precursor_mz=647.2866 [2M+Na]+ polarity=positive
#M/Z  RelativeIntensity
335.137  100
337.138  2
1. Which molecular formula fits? C18H20N2O3
2. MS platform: Bruker timsTOF Pro 2
3. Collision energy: 20 eV
4. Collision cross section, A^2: 252.6
